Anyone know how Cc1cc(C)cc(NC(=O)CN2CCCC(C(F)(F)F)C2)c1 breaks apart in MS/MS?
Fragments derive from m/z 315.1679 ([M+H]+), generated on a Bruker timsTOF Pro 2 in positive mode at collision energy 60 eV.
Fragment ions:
strong (>30%): 166.0846 [C7H11F3N+]
medium (5-30%): 76.0558 77.0201 [C3H3F2+] 83.0293 [C5H4F+] 97.0452 [C6H6F+] 103.0358 [C5H5F2+] 117.0517 [C6H7F2+] 123.0429 [C5H6F3+]
weak (<5%): 70.0652 [C4H8N+] 82.0655 [C5H8N+] 138.0535 [C5H7F3N+] 164.0686 [C7H9F3N+]
Ion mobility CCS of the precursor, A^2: 175.7
